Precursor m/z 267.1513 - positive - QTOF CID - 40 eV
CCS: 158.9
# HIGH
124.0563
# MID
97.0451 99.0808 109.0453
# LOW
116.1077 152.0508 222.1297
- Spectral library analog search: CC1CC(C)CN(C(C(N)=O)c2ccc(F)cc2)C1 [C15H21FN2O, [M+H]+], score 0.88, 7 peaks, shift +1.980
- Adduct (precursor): [M+H]+
- What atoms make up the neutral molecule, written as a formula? C14H19FN2O2
- Annotate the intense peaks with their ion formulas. 222.1297 C13H17FNO+, 152.0508 C8H7FNO+, 124.0563 C7H7FN+, 109.0453 C7H6F+, 99.0808 C6H11O+, 97.0451 C6H6F+
- So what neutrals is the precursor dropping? CH3NO (formamide (or NH3 + CO)) to 222.1297
- Which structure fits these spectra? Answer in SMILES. CC(NC(C(N)=O)c1ccc(F)cc1)C1CCCO1
- Known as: 2-(4-fluorophenyl)-2-{[1-(oxolan-2-yl)ethyl]amino}acetamide
